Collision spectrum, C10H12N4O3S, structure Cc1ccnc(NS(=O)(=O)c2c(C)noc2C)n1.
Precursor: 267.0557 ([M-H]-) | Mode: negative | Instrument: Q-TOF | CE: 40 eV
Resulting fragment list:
strong (>30%): 108.057 [C5H6N3-]
medium (5-30%): 92.026 [C4H2N3-] 106.041 [C5H4N3-]
weak (<5%): 107.050 95.038 174.067
